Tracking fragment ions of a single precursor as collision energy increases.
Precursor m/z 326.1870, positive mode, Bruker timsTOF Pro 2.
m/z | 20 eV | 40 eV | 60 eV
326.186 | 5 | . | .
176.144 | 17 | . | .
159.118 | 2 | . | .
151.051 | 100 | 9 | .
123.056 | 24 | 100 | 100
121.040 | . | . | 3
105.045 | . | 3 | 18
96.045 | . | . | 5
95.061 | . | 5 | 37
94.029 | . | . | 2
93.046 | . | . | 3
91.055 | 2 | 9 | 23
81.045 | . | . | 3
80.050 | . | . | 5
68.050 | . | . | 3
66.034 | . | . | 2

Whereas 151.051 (C7H7N2O2+) is the most intense fragment under gentle conditions, 123.056 (C6H7N2O+) prevails under harsh ones.
Question: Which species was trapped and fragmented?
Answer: [M+H]+
Question: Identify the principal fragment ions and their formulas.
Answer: 176.144 C12H18N+; 151.051 C7H7N2O2+; 123.056 C6H7N2O+; 105.045 C6H5N2+; 95.061 C5H7N2+; 91.055 C7H7+
Question: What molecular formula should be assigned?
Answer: C19H23N3O2
Question: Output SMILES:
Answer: Cc1ccc(=O)n(CC(=O)NCC2(Cc3ccccc3)CCC2)n1
Question: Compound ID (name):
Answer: N-[(1-benzylcyclobutyl)methyl]-2-(3-methyl-6-oxo-1,6-dihydropyridazin-1-yl)acetamide
